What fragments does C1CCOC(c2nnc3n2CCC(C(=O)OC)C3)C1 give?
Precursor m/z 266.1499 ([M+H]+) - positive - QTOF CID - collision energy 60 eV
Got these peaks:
{78.0347; 25 / 82.0406; 6 C3H4N3+ / 95.0610; 26 / 107.0487; 12 / 120.0566; 13 C6H6N3+ / 122.0722; 100 C6H8N3+ / 134.0722; 15 C7H8N3+ / 136.0878; 13 C7H10N3+ / 148.0874; 10 C8H10N3+ / 160.0875; 16 C9H10N3+ / 162.1035; 18 C9H12N3+ / 182.0930; 9 C8H12N3O2+}
CCS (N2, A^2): 159.8
